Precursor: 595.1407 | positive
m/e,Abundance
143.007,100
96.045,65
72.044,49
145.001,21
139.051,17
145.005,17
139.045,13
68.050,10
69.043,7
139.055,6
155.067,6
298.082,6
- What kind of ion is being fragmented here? [2M+H]+
- What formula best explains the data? C13H13ClFN3O2
- Main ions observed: 96.045 C5H6NO+; 72.044 C3H6NO+; 69.043 C3H5N2+; 68.050 C4H6N+
- Canonical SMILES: Cc1cc(CNC(=O)NCc2ccc(F)c(Cl)c2)on1
- Instrument: Bruker timsTOF Pro 2
- Energy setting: 60 eV
- Collision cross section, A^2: 222.8
